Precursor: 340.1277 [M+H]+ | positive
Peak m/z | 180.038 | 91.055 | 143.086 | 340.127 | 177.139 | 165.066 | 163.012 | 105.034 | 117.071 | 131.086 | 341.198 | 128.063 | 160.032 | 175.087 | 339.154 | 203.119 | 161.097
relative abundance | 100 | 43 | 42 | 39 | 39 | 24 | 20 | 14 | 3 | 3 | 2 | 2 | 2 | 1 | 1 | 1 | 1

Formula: C16H16F3N3O2
Fragments: 180.038 C5H5F3N3O+; 163.012 C5H2F3N2O+; 143.086 C11H11+; 91.055 C7H7+
Smiles: O=C(NC1CC(CO)(c2ccccc2)C1)c1nc[nH]c1C(F)(F)F
Instrument: Bruker timsTOF Pro 2
Collision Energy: 20 eV
Ccs: 175.2
